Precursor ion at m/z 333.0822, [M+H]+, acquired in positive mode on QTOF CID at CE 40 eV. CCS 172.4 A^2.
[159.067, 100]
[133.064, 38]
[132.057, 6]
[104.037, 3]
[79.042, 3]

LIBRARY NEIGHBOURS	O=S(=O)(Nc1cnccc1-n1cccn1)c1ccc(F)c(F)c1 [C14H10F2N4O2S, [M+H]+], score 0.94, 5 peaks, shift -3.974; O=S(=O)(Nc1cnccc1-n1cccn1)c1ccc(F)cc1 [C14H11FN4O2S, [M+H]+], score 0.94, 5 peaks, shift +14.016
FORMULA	C15H13FN4O2S
NAME	4-fluoro-2-methyl-N-[4-(1H-pyrazol-1-yl)pyridin-3-yl]benzene-1-sulfonamide
SMILES	Cc1cc(F)ccc1S(=O)(=O)Nc1cnccc1-n1cccn1
